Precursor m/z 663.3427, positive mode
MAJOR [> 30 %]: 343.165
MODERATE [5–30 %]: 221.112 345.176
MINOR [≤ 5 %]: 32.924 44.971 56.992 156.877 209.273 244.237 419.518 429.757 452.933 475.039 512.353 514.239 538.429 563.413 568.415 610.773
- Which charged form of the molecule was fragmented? [2M+Na]+
- Give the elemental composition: C14H28N2O4S
- Can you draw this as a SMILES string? CNC(=O)C1CN(S(=O)(=O)CC(C(C)C)C(C)C)CCO1
- MS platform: Bruker timsTOF Pro 2
- Which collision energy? 40 eV
- Collision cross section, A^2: 242.5
